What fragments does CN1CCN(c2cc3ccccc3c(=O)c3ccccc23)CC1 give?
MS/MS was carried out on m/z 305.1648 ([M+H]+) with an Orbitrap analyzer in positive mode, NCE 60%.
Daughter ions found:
mz,intensity,formula
56.049,34,C3H6N+
58.065,58,C3H8N+
70.065,53,C4H8N+
98.084,29,C5H10N2+
178.078,83,C14H10+
179.086,100,C14H11+
193.065,22,
207.081,79,C15H11O+
